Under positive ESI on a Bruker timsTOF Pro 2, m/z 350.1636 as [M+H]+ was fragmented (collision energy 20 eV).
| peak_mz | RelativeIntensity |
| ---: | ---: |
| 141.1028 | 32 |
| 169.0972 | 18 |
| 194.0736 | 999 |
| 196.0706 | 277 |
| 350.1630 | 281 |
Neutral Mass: 349.1557
Formula: C18H24ClN3O2
Smiles: CC1(C)CN(CC(=O)NC2CCCCNC2=O)c2cccc(Cl)c21
Name: 2-(4-chloro-3,3-dimethyl-2,3-dihydro-1H-indol-1-yl)-N-(2-oxoazepan-3-yl)acetamide
